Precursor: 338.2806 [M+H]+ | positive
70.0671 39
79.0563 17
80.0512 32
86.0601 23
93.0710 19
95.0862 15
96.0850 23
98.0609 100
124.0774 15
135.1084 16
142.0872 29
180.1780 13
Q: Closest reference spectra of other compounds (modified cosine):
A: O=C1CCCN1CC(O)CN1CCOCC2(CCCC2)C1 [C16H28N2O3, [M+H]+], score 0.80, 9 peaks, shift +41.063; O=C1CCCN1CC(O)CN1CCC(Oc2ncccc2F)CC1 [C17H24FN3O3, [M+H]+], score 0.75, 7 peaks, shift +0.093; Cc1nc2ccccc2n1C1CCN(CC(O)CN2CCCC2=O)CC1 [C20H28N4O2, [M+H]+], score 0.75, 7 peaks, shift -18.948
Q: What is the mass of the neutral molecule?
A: 337.2729
Q: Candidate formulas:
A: C19H35N3O2 (+1.2 ppm), C14H36ClN7 (+3.7 ppm), C14H33F2N7 (-9.6 ppm); 8 CHNOPSFCl formulas within 10 ppm
Q: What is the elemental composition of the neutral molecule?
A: C19H35N3O2
Q: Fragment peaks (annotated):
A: 142.0872 C7H12NO2+, 98.0609 C5H8NO+, 95.0862 C7H11+, 93.0710 C7H9+, 86.0601 C4H8NO+, 80.0512 C5H6N+, 79.0563 C6H7+, 70.0671 C4H8N+
Q: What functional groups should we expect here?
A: lactam; alcohol; tertiary amine; piperidine; pyrrolidine
Q: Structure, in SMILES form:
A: O=C1CCCN1CC(O)CN1CCC(CCCN2CCCC2)CC1
Q: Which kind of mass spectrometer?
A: Bruker timsTOF Pro 2
Q: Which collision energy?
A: 60 eV
Q: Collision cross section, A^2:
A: 189.4
